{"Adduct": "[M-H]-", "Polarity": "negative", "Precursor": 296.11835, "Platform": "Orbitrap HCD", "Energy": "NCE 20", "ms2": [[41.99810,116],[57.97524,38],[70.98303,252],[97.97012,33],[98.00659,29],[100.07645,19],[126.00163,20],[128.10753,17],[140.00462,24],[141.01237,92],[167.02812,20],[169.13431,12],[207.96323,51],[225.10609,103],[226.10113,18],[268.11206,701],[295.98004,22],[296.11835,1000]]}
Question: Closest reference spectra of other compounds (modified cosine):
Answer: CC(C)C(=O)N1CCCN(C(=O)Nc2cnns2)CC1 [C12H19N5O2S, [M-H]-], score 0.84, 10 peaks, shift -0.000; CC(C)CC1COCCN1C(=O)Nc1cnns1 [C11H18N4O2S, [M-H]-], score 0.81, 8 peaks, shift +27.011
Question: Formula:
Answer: C12H19N5O2S
Question: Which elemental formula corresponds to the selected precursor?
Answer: C12H18N5O2S-
Question: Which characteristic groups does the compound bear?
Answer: amide, urea, piperazine
Question: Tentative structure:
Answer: O=C(N1CCN(C(=O)Nc2cnns2)CC1)C(C)(C)C
